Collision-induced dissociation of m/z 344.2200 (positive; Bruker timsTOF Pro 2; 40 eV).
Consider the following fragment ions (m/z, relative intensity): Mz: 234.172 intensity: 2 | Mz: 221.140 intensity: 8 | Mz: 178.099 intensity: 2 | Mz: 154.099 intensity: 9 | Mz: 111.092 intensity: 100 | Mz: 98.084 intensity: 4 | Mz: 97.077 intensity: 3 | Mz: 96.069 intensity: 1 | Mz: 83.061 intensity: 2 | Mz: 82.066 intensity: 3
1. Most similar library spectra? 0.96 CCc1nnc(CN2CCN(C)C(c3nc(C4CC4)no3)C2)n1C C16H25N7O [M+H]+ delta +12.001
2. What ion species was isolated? [M+H]+
3. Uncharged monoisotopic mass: 343.2121
4. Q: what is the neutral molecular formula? C17H25N7O
5. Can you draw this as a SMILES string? Cc1nnc(CN2CCN(C)C(c3nc(C4CC4)no3)C2)n1C1CC1
